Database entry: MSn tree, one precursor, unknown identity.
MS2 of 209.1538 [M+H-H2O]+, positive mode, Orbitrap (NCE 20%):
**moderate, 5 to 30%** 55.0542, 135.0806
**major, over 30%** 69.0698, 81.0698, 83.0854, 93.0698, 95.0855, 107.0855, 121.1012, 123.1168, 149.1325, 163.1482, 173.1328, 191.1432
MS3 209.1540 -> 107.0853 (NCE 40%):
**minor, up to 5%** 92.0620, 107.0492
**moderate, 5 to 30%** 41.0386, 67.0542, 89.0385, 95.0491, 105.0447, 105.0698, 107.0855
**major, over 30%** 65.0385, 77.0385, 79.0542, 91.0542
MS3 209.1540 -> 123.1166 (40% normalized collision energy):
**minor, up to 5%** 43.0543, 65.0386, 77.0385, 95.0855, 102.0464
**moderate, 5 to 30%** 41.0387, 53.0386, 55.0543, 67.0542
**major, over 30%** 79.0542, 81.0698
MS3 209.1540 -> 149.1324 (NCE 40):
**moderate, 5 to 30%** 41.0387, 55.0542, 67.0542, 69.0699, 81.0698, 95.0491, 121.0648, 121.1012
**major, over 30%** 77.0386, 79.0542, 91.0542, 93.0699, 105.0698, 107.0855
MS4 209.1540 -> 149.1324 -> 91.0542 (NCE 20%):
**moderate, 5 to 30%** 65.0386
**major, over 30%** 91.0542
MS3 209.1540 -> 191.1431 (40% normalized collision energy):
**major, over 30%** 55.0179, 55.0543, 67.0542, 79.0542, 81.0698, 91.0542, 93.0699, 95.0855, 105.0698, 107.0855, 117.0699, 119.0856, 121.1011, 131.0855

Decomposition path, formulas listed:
C13H21O2+ -(C5H10O2)-> C8H11+
C13H21O2+ -(C4H6O2)-> C9H15+
C13H21O2+ -(C2H4O2)-> C11H17+ -(C4H10)-> C7H7+
C13H21O2+ -(H2O)-> C13H19O+
Q: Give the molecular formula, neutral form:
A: C13H22O3
Q: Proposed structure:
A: CCC(C)(O)CCCCCC1C=CC(=O)O1
Q: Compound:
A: (2S)-2-(6-hydroxy-6-methyloctyl)-2H-furan-5-one
